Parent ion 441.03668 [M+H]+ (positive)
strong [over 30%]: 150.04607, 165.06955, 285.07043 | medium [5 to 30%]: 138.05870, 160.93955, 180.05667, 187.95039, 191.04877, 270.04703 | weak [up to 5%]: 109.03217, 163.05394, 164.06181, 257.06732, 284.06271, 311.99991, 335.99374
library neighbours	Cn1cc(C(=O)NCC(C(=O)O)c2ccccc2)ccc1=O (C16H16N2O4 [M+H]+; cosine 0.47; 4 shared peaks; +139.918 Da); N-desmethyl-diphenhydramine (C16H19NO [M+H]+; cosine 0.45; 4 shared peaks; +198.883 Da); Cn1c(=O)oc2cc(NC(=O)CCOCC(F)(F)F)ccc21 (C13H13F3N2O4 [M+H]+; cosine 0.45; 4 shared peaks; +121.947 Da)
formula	C17H15BrF2N4O3
fragments	187.95039 C6H4BrFN+, 180.05667 C8H7FN3O+
smiles	Cn1cnc2c(F)c(Nc3ccc(Br)cc3F)c(C(=O)NOCCO)cc21
name	Binimetinib
instrument	Orbitrap ID-X
collision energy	60% (normalized)
